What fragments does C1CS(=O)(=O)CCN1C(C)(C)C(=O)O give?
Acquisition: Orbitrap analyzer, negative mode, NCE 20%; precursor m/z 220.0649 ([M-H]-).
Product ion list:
Ion m/z	63.962	84.081	102.056	105.001	128.071	156.102	176.074	220.064
Height	7	8	96	3	12	2	10	100
label	O2S-	C5H10N-	C4H8NO2-	C3H5O2S-	C6H10NO2-	C8H14NO2-	C7H14NO2S-	C8H14NO4S-
